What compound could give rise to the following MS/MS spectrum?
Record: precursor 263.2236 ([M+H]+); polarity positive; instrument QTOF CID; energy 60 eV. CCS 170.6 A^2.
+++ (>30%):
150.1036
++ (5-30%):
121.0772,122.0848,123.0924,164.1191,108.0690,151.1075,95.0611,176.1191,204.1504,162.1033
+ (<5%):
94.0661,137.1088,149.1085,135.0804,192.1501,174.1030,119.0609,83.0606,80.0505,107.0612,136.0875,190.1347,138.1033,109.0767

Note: [M+H]+ assumed; M = 263.2236 - 1.0073 = 262.2163 Da.
Within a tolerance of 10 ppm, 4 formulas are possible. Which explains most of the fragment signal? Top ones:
C12H27FN4O -2.2 ppm, 1%
C15H26N4 +2.2 ppm, 96%
C14H30O4 +7.3 ppm, 0%
Preferred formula C15H26N4 -- +2.2 ppm, RDBE 5, strongest fragment support.
Fragment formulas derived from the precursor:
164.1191 C9H14N3+, loss of C6H13N
150.1036 C8H12N3+, loss of C7H15N
123.0924 C7H11N2+, loss of C8H16N2
122.0848 C7H10N2+, loss of C8H17N2
121.0772 C7H9N2+, loss of C8H18N2
Fragment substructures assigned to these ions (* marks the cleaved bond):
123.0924 *c1cc(C)nc(CC)n1
122.0848 *c1cc(C)nc(CC)n1
121.0772 *c1cc(C)nc(CC)n1
The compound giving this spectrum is 1-(2-ethyl-6-methylpyrimidin-4-yl)-N-(propan-2-yl)piperidin-4-amine, C15H26N4, SMILES CCc1nc(C)cc(N2CCC(NC(C)C)CC2)n1.
